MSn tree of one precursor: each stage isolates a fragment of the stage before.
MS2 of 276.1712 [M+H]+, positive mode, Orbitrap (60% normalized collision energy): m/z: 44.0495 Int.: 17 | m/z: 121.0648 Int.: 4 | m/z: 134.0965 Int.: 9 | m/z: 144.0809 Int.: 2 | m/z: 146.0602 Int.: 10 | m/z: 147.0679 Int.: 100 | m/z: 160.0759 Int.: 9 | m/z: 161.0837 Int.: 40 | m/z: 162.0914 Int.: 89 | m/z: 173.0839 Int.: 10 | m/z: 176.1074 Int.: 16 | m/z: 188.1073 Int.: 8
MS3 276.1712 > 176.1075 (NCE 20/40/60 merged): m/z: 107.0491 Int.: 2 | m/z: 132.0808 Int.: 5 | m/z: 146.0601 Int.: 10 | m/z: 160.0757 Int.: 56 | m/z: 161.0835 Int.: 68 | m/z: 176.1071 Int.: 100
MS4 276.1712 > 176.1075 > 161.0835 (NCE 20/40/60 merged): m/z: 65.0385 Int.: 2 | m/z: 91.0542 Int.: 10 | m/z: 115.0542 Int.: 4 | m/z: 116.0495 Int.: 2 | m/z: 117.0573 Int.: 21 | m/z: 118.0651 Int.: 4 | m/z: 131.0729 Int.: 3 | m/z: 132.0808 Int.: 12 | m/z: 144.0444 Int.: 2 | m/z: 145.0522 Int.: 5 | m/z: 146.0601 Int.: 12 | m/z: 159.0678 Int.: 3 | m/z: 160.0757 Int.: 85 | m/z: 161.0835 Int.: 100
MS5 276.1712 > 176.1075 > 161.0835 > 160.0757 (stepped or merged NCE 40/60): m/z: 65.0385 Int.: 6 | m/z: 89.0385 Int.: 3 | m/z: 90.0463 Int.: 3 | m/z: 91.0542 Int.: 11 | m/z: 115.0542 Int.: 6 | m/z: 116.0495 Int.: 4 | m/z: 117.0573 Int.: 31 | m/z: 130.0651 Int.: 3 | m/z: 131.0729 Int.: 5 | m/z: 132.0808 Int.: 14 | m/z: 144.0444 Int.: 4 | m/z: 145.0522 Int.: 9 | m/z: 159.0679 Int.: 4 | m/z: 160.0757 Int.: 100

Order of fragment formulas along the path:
C15H22N3O2+ -(C4H8N2O)-> C11H14NO+ -(CH3)-> C10H11NO+ -(H)-> C10H10NO+
Chemical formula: C15H21N3O2
Putative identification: physostigmine
Connectivity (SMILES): CNC(=O)Oc1ccc2c(c1)C1(C)CCN(C)C1N2C
